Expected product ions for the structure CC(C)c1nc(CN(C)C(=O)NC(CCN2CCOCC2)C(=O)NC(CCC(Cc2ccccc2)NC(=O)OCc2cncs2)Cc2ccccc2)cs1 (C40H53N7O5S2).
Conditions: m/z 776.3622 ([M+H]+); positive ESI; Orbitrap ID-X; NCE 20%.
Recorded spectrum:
98.0058 / 143 C4H4NS+
100.0756 / 191 C5H10NO+
171.0955 / 325 C8H15N2S+
367.1807 / 95
606.2770 / 999
